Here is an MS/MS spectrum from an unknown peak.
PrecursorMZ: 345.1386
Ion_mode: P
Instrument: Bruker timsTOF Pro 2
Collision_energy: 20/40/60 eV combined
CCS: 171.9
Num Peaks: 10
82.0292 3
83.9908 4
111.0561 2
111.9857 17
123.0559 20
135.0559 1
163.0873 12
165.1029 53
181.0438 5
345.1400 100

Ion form [M+H]+; neutral M computed as 345.1386 - 1.0073 = 344.1313.
Mass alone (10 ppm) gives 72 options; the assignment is C17H20N4O2S, error +1.8 ppm, RDBE 10.
Peak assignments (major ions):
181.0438 C8H9N2OS+, loss of C9H12N2O
165.1029 C9H13N2O+, loss of C8H8N2OS
163.0873 C9H11N2O+, loss of C8H10N2OS
123.0559 C6H7N2O+, loss of C11H14N2OS
111.9857 C4H2NOS+, loss of C13H19N3O
Each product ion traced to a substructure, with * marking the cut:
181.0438 *C1CCN(C(=O)c2ccsn2)C1
165.1029 *Oc1cccnc1N1CCCC1
163.0873 *Oc1cccnc1N1CCCC1
111.9857 *C(=O)c1ccsn1
We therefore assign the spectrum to O=C(c1ccsn1)N1CCC(Oc2cccnc2N2CCCC2)C1, a compound of formula C17H20N4O2S.
